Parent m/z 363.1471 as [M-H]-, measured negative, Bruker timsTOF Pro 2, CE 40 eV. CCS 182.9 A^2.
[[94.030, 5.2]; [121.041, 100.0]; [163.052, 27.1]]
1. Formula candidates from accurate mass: C20H20N4O3 (+2.3 ppm), C14H21N8O2P (+5.1 ppm), C14H28ClF3N2OS (-5.3 ppm), C11H23F3N4O6 (-7.1 ppm); 80 CHNOPSFCl formulas within 10 ppm
2. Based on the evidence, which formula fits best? C20H20N4O3
3. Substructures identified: lactam, urea, benzene ring, indole
4. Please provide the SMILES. CCN(Cc1ccc2[nH]ccc2c1)C(=O)Nc1ccc2c(c1)NC(=O)CO2
